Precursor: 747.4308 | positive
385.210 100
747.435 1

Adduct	[2M+Na]+
Formula	C20H30N2O4
Fragments	385.210 C20H30N2NaO4+
Instrument	Bruker timsTOF Pro 2
Collision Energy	20 eV
Ccs	271.0
